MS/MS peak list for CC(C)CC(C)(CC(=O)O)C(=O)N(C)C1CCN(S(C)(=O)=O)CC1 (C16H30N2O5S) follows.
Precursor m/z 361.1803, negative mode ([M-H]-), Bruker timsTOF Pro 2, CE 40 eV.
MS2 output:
361.181 <6> "C16H29N2O5S-" | 191.087 <9> | 169.087 <48> "C9H13O3-" | 162.059 <4> "C6H12NO2S-" | 156.139 <25> "C9H18NO-" | 125.097 <100> "C8H13O-" | 112.016 <16> "C5H4O3-" | 78.985 <17> "CH3O2S-"
